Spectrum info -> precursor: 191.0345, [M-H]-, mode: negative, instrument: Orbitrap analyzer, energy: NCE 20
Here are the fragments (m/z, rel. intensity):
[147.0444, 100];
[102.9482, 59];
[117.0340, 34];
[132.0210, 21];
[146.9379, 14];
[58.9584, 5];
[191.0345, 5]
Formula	C10H8O4
Groups	carboxylic acid; methoxy; benzene ring; furan
Name	3-methoxy-1-benzofuran-2-carboxylic acid
Smiles	COc1c(C(=O)O)oc2ccccc12
